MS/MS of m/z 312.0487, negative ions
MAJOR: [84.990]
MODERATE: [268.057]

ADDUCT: [M-H]-
NEUTRAL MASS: 313.0562
CANDIDATE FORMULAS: C11H15Cl2F2N3O (-0.2 ppm), C14H10F3NO4 (-0.7 ppm), C11H17ClFNO4S (+2.8 ppm); 34 CHNOPSFCl formulas within 5 ppm
FORMULA: C14H10F3NO4
PRECURSOR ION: C14H9F3NO4-
NAME: 5-Cyclopropyl-3-(2-(trifluoromethoxy)phenyl)isoxazole-4-carboxylic acid
SMILES: O=C(O)c1c(-c2ccccc2OC(F)(F)F)noc1C1CC1
INSTRUMENT: Orbitrap ID-X
COLLISION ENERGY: 15% (normalized)
